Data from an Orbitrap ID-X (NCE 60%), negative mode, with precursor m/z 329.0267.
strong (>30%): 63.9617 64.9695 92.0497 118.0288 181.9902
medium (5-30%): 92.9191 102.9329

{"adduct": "[M-H]-", "neutral_mass": "330.0344", "formula": "C12H14N2O5S2", "groups": "lactam, sulfonamide, benzene ring", "smiles": "C1CC1NS(=O)(=O)c1ccc(N2C(=O)CCS2(=O)=O)cc1"}
